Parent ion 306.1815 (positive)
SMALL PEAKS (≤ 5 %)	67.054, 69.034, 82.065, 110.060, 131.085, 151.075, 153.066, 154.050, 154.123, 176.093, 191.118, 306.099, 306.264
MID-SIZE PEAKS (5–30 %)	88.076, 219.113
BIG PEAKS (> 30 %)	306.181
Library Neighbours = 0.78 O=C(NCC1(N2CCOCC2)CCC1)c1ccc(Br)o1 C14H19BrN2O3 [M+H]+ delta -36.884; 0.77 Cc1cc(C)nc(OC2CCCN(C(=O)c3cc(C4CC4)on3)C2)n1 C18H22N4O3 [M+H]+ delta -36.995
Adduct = [M+H]+
Formula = C16H23N3O3
Neutral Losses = C4H9NO (morpholine) to 219.113
Smiles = O=C(NCC1(N2CCOCC2)CCC1)c1cc(C2CC2)on1
Instrument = Orbitrap ID-X
Collision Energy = 20% (normalized)
